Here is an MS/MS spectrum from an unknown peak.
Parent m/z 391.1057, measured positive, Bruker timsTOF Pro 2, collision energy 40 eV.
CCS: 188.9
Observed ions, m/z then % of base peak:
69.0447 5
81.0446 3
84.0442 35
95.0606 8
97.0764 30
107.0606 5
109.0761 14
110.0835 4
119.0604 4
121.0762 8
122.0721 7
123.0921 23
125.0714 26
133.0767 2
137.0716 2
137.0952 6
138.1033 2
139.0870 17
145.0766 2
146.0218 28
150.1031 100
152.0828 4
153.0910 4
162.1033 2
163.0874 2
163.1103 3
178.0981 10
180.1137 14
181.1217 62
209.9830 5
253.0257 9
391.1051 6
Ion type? [M+H]+
Formula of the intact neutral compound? C15H17F3N4O3S
Structure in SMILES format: CCn1cc(C2CN(S(=O)(=O)c3ccc(C(F)(F)F)nc3)CCO2)cn1
